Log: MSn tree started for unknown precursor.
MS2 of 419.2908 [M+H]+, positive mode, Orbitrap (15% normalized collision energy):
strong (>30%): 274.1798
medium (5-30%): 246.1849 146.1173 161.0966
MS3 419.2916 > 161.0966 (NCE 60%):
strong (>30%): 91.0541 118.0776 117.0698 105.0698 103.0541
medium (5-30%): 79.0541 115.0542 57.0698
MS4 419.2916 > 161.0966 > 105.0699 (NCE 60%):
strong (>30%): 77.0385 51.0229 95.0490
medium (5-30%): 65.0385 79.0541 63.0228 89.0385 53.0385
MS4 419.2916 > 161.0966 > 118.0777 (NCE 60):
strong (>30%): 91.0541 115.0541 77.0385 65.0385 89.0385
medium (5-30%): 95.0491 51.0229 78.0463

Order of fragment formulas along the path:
C24H39N2O4+ -(C13H26N2O3)-> C11H13O+ -(C3H4O)-> C8H9+
C24H39N2O4+ -(C13H26N2O3)-> C11H13O+ -(C2H3O)-> C9H10+
{"formula": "C24H38N2O4", "smiles": "COC(=O)C(CC(C)C)NC(=O)C(CC(C)C)NC(=O)c1ccc(C(C)(C)C)cc1"}
